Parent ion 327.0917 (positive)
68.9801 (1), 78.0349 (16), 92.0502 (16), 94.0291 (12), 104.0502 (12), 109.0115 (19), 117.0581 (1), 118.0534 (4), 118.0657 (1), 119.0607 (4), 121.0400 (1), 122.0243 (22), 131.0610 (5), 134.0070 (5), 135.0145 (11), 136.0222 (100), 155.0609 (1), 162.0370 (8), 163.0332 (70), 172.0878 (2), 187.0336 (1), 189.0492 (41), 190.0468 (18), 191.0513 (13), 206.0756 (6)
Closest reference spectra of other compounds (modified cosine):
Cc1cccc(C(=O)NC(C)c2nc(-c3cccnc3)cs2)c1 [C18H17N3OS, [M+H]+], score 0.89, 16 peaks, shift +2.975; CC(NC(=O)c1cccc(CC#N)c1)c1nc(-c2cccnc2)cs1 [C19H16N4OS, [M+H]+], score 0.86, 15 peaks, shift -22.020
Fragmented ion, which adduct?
[M+H]+
Formula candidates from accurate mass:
C16H14N4O2S (+2.1 ppm), C14H21Cl2FO3 (-2.3 ppm), C12H22O6S2 (-4.2 ppm); 83 CHNOPSFCl formulas within 10 ppm
MolecularFormula:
C16H14N4O2S
Top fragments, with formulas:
206.0756 C10H12N3S+, 189.0492 C10H9N2S+, 163.0332 C8H7N2S+, 131.0610 C8H7N2+, 122.0243 C6H4NO2+, 119.0607 C7H7N2+, 94.0291 C5H4NO+, 78.0349 C5H4N+
Groups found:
amide, pyridine, thiazole
Structure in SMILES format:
CC(NC(=O)c1ccncc1O)c1nc(-c2cccnc2)cs1
Instrument:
Bruker timsTOF Pro 2
CE:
60 eV
Collision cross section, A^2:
178.1
